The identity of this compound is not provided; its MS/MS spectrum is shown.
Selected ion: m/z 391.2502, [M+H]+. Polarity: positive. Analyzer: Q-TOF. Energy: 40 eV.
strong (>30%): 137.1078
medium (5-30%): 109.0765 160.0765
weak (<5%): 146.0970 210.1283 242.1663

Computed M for [M+H]+: 391.2502 - 1.0073 = 390.2429
The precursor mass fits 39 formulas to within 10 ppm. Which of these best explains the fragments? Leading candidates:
C21H31FN4O2 -0.5 ppm, 100%
C22H35N2O2P -1.8 ppm, 99%
C24H30N4O +2.5 ppm, 100%
C21H34N4OS -6.2 ppm, 100%
Coverage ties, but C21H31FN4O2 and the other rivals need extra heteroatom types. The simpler C24H30N4O is right (+2.5 ppm; RDBE 12).
Explained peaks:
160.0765 C10H10NO+, loss of C14H21N3
146.0970 C10H12N+, loss of C14H19N3O
137.1078 C8H13N2+, loss of C16H18N2O
109.0765 C6H9N2+, loss of C18H22N2O
Matched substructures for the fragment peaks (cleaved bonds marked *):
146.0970 *CCCNC(*)c1ccccc1
137.1078 *CCCn1nc(C)cc1C
109.0765 *Cn1nc(C)cc1C
Compound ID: 2-{[3-(3,5-dimethyl-1H-pyrazol-1-yl)propyl]amino}-N-(2,5-dimethylphenyl)-2-phenylacetamide; molecular formula C24H30N4O; SMILES Cc1ccc(C)c(NC(=O)C(NCCCn2nc(C)cc2C)c2ccccc2)c1
